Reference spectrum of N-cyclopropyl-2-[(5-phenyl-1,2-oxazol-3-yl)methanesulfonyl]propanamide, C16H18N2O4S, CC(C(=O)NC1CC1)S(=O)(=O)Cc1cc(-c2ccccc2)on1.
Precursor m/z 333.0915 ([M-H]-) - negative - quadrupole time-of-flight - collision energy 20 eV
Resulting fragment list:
'119.050','0.373'|'176.039','1.000'|'186.092','0.234'|'187.097','0.136'|'212.074','0.135'|'269.133','0.068'|'289.079','0.318'|'333.097','0.064' C16H17N2O4S-
Ion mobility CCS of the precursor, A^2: 186.9
